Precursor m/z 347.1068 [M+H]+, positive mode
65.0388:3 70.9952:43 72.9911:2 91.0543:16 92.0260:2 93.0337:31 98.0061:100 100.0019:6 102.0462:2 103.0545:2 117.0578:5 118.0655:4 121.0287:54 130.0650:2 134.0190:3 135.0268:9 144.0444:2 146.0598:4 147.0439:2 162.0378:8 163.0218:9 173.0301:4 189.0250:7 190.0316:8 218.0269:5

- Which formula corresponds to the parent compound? C17H18N2O4S
- Which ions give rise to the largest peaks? 218.0269 C11H8NO2S+; 190.0316 C10H8NOS+; 189.0250 C10H7NOS+; 162.0378 C9H8NS+; 121.0287 C7H5O2+; 98.0061 C4H4NS+; 93.0337 C6H5O+; 91.0543 C7H7+
- Molecular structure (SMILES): CC1(C(=O)O)CCN(C(=O)c2cccc(OCc3cscn3)c2)C1
- Instrument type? Bruker timsTOF Pro 2
- Energy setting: 60 eV
- Collision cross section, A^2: 177.6
